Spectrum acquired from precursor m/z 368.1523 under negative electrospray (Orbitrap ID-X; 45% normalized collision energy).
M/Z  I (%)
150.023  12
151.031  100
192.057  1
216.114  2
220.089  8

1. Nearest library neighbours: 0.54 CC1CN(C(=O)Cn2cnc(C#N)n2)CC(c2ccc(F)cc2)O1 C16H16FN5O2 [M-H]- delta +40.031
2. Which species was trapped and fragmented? [M-H]-
3. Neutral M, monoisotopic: 369.1601
4. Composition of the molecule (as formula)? C19H20FN5O2
5. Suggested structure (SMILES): O=C(c1n[nH]c2c1CCCC2)N1CCC(Nc2nc3c(F)cccc3o2)C1
